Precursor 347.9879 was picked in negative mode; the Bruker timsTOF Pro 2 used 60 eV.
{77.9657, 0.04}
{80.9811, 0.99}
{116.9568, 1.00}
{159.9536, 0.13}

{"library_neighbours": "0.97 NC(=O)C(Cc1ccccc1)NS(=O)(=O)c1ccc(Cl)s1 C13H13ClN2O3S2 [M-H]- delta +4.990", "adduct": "[M-H]-", "formula": "C11H12ClN3O4S2", "smiles": "Cc1c(C(NS(=O)(=O)c2ccc(Cl)s2)C(=O)O)cnn1C"}
